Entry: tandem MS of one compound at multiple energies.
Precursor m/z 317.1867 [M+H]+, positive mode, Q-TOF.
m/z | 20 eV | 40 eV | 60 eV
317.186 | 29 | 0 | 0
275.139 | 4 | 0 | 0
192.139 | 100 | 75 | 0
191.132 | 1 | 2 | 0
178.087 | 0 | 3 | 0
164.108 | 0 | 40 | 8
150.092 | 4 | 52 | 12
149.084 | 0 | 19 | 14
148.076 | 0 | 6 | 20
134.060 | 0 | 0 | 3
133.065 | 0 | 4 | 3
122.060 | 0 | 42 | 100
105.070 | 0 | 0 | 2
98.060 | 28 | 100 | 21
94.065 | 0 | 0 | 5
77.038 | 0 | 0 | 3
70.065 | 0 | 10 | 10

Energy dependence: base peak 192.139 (C12H18NO+) at low CE -> 122.060 (C7H8NO+) at high CE.
Main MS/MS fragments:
192.139 C12H18NO+, 164.108 C10H14NO+, 150.092 C9H12NO+, 149.084 C9H11NO+, 148.076 C9H10NO+, 122.060 C7H8NO+, 98.060 C5H8NO+
What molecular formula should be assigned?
C18H24N2O3
Write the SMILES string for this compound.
CC(C)Oc1ccc2c(c1)CCCN2C(=O)C1CCCC(=O)N1
Putative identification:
(6R)-6-[6-(propan-2-yloxy)-1,2,3,4-tetrahydroquinoline-1-carbonyl]piperidin-2-one
